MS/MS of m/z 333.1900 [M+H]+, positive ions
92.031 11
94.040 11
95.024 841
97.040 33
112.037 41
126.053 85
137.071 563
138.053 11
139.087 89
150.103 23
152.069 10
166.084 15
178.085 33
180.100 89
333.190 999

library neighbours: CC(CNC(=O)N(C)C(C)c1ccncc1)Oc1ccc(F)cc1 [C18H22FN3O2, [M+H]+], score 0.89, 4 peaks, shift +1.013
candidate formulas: C15H23F3N4O (+1.0 ppm), C12H25ClN8O (-3.8 ppm), C10H24N10OS (-8.4 ppm); 30 CHNOPSFCl formulas within 10 ppm
formula: C15H23F3N4O
fragments: 180.100 C8H13F3N+, 178.085 C8H11F3N+, 139.087 C7H11N2O+, 137.071 C7H9N2O+, 126.053 C4H7F3N+, 112.037 C3H5F3N+, 97.040 C4H5N2O+, 95.024 C4H3N2O+
smiles: CC(C)n1ccc(C(=O)NCC2CCCN(CC(F)(F)F)C2)n1
instrument: Bruker timsTOF Pro 2
collision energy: stepped 20/40/60 eV
ccs: 174.3
